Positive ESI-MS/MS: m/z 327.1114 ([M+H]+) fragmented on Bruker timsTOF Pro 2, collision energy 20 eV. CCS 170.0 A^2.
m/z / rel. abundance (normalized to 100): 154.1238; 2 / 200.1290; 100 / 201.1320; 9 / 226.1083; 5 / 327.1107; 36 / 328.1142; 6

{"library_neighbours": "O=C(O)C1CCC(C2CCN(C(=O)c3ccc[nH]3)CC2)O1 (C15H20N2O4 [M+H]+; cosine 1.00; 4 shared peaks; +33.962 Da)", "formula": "C15H19ClN2O4", "smiles": "O=C(O)C1CCC(C2CCN(C(=O)c3cc(Cl)c[nH]3)CC2)O1", "name": "(2R,5S)-5-[1-(4-chloro-1H-pyrrole-2-carbonyl)piperidin-4-yl]oxolane-2-carboxylic acid"}
